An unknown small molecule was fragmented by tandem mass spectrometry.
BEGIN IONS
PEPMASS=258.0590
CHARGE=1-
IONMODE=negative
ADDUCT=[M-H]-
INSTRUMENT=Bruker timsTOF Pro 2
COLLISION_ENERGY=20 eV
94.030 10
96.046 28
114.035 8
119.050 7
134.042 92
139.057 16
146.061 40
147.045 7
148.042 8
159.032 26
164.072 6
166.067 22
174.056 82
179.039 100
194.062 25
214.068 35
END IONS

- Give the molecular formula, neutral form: C11H11F2NO4
- Canonical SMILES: FC1(F)CC1(C)C(=O)NCc1ccc(C(=O)O)o1
